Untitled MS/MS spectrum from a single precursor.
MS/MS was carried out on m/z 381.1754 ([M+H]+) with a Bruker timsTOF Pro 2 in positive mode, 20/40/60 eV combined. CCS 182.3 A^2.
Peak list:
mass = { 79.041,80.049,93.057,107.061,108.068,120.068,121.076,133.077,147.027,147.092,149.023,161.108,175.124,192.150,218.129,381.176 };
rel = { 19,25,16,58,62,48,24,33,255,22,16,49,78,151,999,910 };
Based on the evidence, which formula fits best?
C21H24N4OS
Annotation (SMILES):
O=C(NCc1cc2ccccc2s1)NCC1CCN(c2ccncc2)CC1
